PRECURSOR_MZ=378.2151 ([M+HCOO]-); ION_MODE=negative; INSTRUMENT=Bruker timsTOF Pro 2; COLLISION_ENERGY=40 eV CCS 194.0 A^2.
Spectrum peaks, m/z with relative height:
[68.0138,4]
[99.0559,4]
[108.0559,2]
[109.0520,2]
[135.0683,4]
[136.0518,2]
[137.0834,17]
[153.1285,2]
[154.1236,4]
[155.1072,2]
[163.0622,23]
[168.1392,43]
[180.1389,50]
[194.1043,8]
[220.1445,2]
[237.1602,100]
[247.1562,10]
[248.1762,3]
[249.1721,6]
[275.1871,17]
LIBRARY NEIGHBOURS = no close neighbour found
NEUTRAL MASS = 333.2165
FORMULA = C17H27N5O2
PRECURSOR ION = C18H28N5O4-
FRAGMENTS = 275.1871 C15H23N4O-; 237.1602 C13H21N2O2-; 180.1389 C11H18NO-; 168.1392 C10H18NO-; 163.0622 C7H7N4O-
SMILES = CNC(=O)C1Cn2c(C)nnc2CN1C(=O)C1CC(C(C)(C)C)C1
NAME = 7-(3-tert-butylcyclobutanecarbonyl)-N,3-dimethyl-5H,6H,7H,8H-[1,2,4]triazolo[4,3-a]pyrazine-6-carboxamide
